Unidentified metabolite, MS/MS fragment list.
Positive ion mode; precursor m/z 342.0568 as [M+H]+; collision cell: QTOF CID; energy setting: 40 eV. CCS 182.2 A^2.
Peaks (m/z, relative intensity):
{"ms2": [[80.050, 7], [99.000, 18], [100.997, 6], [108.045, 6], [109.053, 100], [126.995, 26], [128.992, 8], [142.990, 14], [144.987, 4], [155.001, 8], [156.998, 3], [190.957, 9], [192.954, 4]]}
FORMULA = C15H16ClNO4S
SMILES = CCCOc1cc(S(=O)(=O)Nc2ccccc2O)ccc1Cl
